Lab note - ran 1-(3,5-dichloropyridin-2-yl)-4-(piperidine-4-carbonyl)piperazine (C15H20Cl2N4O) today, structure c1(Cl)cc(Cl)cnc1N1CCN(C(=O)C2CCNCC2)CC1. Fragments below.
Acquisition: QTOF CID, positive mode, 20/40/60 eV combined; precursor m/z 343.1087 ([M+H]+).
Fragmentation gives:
dominant (above 30% of base peak): [343.109 [C15H21Cl2N4O+] / 232.041 [C9H12Cl2N3+] / 112.076 [C6H10NO+]]
intermediate (5-30%): [188.999 [C7H7Cl2N2+] / 94.066 [C6H8N+] / 84.081 [C5H10N+]]
CCS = 184.1
